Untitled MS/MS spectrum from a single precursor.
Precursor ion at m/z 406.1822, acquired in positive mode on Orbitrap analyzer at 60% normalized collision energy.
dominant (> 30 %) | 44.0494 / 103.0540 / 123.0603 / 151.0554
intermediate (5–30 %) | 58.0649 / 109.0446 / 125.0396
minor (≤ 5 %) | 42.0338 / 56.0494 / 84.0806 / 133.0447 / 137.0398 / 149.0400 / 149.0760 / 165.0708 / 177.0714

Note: [M+H]+ assumed; M = 406.1822 - 1.0073 = 405.1749 Da.
Accurate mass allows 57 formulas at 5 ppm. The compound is C22H25F2NO4 (-0.6 ppm, 10 rings plus double bonds).
Fragments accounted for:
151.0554 C9H8FO+, loss of C13H18FNO3
125.0396 C7H6FO+, loss of C15H20FNO3
123.0603 C8H8F+, loss of C14H18FNO4
103.0540 C8H7+, loss of C14H19F2NO4
44.0494 C2H6N+, loss of C20H20F2O4
The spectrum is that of Levonebivolol, C22H25F2NO4, SMILES OC(CNCC(O)C1CCc2cc(F)ccc2O1)C1CCc2cc(F)ccc2O1.
Based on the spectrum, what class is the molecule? Organoheterocyclic compounds > Benzopyrans > 1-benzopyrans
